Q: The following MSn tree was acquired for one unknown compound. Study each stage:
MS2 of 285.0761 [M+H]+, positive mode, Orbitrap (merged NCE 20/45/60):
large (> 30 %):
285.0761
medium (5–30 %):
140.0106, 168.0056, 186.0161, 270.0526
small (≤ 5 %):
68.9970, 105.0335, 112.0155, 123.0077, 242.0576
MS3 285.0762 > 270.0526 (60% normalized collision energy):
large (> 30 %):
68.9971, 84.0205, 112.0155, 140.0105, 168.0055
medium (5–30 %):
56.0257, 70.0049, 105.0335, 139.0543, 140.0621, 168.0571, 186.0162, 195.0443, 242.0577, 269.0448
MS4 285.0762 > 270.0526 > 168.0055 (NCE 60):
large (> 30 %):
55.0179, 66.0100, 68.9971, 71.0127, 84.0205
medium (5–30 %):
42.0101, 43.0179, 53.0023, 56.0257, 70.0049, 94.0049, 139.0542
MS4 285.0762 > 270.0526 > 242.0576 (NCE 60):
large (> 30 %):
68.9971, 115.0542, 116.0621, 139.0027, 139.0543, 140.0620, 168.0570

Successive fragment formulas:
C16H13O5+ -(CH3)-> C15H10O5+ -(CO)-> C14H10O4+
1. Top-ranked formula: C16H12O5
2. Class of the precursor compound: Flavonoids / O-methylated flavonoids
3. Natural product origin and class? Shikimates and Phenylpropanoids > Flavonoids
4. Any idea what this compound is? Negletein
5. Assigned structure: COc1cc2oc(-c3ccccc3)cc(=O)c2c(O)c1O
